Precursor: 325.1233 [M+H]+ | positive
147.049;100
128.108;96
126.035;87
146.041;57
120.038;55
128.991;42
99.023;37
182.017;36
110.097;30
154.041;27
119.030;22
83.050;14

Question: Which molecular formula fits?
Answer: C15H18ClFN4O
Question: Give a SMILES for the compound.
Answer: OCC1CCN(Cc2cn(-c3ccc(F)c(Cl)c3)nn2)CC1
Question: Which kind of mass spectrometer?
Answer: Bruker timsTOF Pro 2
Question: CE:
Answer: 60 eV
Question: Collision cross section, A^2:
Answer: 179.8
